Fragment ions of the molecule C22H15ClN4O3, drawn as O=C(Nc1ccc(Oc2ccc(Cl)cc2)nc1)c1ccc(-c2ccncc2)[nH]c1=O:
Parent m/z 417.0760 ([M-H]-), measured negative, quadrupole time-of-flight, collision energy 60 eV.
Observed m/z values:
102.034 : 8 | 108.032 : 26 | 116.050 : 2 | 141.046 : 3 | 142.053 : 4 | 143.061 : 12 | 170.048 : 3 | 171.056 : 100 | 219.033 : 2
